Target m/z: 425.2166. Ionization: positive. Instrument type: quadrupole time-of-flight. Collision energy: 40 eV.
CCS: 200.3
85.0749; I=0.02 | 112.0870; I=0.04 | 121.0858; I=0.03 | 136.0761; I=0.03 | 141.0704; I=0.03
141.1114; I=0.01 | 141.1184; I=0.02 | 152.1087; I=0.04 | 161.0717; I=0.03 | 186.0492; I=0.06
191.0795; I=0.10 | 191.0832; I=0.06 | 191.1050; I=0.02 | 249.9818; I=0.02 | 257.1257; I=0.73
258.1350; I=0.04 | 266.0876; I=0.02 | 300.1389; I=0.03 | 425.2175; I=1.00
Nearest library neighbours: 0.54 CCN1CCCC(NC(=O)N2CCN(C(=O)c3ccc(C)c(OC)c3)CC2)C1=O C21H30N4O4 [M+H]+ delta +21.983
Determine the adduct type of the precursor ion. [M+Na]+
What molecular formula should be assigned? C21H30N4O4
What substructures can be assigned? amide; lactam; methoxy; urea; benzene ring; piperazine
Assigned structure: CCCN1CC(NC(=O)N2CCN(C(=O)c3ccc(C)c(OC)c3)CC2)CC1=O
Which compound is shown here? 4-(3-methoxy-4-methylbenzoyl)-N-(5-oxo-1-propylpyrrolidin-3-yl)piperazine-1-carboxamide
